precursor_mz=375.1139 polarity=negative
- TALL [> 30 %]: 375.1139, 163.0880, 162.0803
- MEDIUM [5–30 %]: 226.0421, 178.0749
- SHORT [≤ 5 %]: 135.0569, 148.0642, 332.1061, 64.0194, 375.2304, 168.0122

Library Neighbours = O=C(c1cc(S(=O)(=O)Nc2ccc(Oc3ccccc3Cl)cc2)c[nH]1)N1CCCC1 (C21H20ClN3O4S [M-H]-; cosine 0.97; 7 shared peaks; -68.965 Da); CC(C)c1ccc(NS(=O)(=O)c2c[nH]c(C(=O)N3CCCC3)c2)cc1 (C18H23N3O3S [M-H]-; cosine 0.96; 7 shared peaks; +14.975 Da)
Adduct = [M-H]-
Neutral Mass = 376.1205
Candidate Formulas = C17H20N4O4S (+1.7 ppm), C14H18F2N4O6 (+4.6 ppm), C21H22ClFO3 (-7.9 ppm); 129 CHNOPSFCl formulas within 10 ppm
Formula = C17H20N4O4S
Fragments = 163.0880 C9H11N2O-; 162.0803 C9H10N2O-; 148.0642 C8H8N2O-; 135.0569 C7H7N2O-
Smiles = NC(=O)Cc1ccc(NS(=O)(=O)c2c[nH]c(C(=O)N3CCCC3)c2)cc1
Instrument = Bruker timsTOF Pro 2
Collision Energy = 20/40/60 eV combined
Ccs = 183.4
